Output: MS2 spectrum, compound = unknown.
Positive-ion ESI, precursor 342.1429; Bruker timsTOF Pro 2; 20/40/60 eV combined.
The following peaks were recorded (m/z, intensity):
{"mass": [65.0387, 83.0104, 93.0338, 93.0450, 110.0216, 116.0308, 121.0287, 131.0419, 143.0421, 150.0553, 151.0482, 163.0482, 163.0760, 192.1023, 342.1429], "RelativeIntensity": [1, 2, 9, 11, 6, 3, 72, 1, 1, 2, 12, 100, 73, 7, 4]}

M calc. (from [M+H]+): 342.1429 - 1.0073 = 341.1356 Da
Of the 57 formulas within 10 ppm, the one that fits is C16H18F3N3O2 (+1.5 ppm, RDBE 8).
How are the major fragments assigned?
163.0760 C10H11O2+, loss of C6H8F3N3
163.0482 C6H6F3N2+, loss of C10H13NO2
151.0482 C5H6F3N2+, loss of C11H13NO2
121.0287 C7H5O2+, loss of C9H14F3N3
93.0450 C5H5N2+, loss of C11H14F3NO2
Parts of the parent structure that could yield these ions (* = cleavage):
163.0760 *C(=O)c1ccc(OC(C)C)cc1
163.0482 *Cc1cnn(CC(F)(F)F)c1
151.0482 *c1cnn(CC(F)(F)F)c1
121.0287 *Oc1ccc(C(*)=O)cc1
Name: 4-(propan-2-yloxy)-N-{[1-(2,2,2-trifluoroethyl)-1H-pyrazol-4-yl]methyl}benzamide; Formula: C16H18F3N3O2; SMILES: CC(C)Oc1ccc(C(=O)NCc2cnn(CC(F)(F)F)c2)cc1
